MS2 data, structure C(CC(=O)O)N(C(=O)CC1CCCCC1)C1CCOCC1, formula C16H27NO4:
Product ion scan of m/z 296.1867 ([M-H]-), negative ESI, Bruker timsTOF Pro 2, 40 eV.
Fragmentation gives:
abundant, 30-100% | 224.166 [C13H22NO2-]
less abundant, 5-30% | 172.098 [C8H14NO3-], 166.123 [C10H16NO-], 140.108 [C8H14NO-], 194.156 [C12H20NO-]
low abundance, 0-5% | 139.113 [C9H15O-], 100.076 [C5H10NO-]
